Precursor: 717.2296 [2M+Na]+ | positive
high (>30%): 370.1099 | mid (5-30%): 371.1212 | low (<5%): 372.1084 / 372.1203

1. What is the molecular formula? C18H21NO4S
2. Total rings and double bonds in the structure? 9
3. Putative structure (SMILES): CCN(c1ccccc1)S(=O)(=O)c1ccc(C(C)(C)C(=O)O)cc1
4. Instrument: Bruker timsTOF Pro 2
5. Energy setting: 40 eV
6. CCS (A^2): 261.1
